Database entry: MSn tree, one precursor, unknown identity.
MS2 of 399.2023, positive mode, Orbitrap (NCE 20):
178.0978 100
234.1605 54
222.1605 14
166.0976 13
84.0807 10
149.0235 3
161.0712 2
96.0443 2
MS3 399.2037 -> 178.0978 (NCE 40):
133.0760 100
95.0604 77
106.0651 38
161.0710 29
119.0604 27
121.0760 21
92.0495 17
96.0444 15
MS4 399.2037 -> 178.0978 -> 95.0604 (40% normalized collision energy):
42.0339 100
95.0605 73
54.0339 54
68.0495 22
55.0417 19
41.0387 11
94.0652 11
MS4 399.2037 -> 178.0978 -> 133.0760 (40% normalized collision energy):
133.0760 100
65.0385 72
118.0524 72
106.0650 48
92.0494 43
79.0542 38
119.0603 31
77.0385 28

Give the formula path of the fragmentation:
C21H27N4O4+ -(C12H15NO3)-> C9H12N3O+ -(C4H5NO)-> C5H7N2+
C21H27N4O4+ -(C12H15NO3)-> C9H12N3O+ -(CH3NO)-> C8H9N2+
Precursor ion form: [M+H]+
Suggest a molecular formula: C21H26N4O4
Elucidated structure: OC(=O)c1cccc(C(=O)NCC2CC(=O)N(C(C)(C)C)C2c2cnn(C)c2)c1
